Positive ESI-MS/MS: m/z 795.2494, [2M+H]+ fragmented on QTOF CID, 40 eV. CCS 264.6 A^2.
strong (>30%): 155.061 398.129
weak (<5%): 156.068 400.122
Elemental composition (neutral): C19H19N5O3S. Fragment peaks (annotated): 155.061 C10H7N2+. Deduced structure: c1(C#N)c(Cn2cnc3c(c2=O)CCN(S(=O)(=O)CC)C3)cn2ccccc12.
